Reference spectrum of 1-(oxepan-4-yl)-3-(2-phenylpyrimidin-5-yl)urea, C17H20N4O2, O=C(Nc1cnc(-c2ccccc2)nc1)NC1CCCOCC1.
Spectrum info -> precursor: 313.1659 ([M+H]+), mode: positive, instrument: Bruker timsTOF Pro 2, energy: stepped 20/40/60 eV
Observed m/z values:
Intense [>30%]: m/z 172.0878 [C10H10N3+] / 198.0670 [C11H8N3O+] / 313.1668 [C17H21N4O2+]
Moderate [5-30%]: m/z 104.0503 / 145.0770
Faint [<5%]: m/z 81.0704 [C6H9+] / 93.0091 / 99.0813 [C6H11O+] / 116.0504 / 116.1078 [C6H14NO+] / 120.0202 [C5H2N3O+] / 128.0503 / 143.0611 / 170.0720 [C10H8N3+] / 171.0561 / 210.1243
